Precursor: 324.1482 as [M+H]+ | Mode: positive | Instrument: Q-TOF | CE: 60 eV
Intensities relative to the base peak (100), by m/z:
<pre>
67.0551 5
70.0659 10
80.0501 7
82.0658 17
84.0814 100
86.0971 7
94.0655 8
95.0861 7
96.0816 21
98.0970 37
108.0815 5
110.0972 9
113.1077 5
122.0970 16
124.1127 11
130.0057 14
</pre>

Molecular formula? C16H22ClN3O2
In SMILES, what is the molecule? O=C1NCCCCC1N1CCC(Oc2cncc(Cl)c2)CC1
